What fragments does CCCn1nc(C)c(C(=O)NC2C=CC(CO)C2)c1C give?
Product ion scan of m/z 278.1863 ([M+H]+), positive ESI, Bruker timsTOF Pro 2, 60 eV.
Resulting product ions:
67.0549|0.024; 77.0393|0.318; 79.0549|0.158; 82.0295|0.044; 95.0613|0.066; 97.0766|0.817; 122.0482|0.030; 123.0558|1.000; 135.0559|0.023; 140.0823|0.072
